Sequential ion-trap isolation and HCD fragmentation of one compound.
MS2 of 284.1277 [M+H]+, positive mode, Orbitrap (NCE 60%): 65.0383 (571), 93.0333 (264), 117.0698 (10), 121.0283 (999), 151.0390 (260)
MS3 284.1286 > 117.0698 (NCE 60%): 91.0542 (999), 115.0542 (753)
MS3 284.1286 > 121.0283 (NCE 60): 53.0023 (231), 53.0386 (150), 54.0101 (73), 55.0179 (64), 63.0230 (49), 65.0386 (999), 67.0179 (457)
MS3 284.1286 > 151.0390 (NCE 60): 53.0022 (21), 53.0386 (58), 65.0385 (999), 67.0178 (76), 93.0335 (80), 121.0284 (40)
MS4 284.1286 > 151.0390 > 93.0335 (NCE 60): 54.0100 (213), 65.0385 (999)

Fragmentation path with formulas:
C17H18NO3+ -(C8H9NO3)-> C9H9+
C17H18NO3+ -(C10H13NO)-> C7H5O2+
C17H18NO3+ -(C9H11N)-> C8H7O3+ -(C2H2O2)-> C6H5O+
1. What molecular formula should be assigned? C17H17NO3
2. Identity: N-(1-phenylcyclopropyl)-4H,6H,7H-furo[3,4-c]pyran-1-carboxamide
3. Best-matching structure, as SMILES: O=C(NC1(c2ccccc2)CC1)c1occ2c1CCOC2
